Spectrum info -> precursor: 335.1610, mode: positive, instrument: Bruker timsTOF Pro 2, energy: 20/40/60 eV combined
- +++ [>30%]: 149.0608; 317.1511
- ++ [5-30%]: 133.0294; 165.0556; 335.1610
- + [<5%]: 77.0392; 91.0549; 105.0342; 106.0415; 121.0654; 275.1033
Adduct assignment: [M+H]+. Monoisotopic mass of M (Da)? 334.1529. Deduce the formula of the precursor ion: C17H23N2O5+. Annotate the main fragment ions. 317.1511 C17H21N2O4+, 165.0556 C9H9O3+, 149.0608 C9H9O2+. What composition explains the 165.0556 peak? C9H9O3+. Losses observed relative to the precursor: H2O (water) to 317.1511. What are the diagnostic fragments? 105.0342 = benzoyl, 91.0549 = benzyl/tropylium, 77.0392 = phenyl. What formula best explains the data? C17H22N2O5. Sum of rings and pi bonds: 8. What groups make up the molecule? carboxylic acid, amide, lactam, methoxy, benzene ring. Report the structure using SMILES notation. COc1ccc(CNC(=O)C2CC(=O)N(C(C)C)C2)cc1C(=O)O.
